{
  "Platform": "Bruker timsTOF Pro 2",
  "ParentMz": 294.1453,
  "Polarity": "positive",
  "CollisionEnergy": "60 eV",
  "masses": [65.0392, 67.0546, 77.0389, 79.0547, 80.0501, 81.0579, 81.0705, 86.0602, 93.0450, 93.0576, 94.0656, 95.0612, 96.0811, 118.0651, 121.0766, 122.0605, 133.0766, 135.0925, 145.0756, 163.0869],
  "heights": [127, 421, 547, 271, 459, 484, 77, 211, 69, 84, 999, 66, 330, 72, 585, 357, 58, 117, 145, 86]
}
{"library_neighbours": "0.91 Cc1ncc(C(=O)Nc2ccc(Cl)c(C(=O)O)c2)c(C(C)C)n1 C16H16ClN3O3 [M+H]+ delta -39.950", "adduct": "[M+H]+", "formula": "C14H19N3O4", "rdbe": "7", "groups": "carboxylic acid, amide, morpholine, pyrimidine", "smiles": "Cc1ncc(C(=O)N2CCOC(C(=O)O)C2)c(C(C)C)n1"}
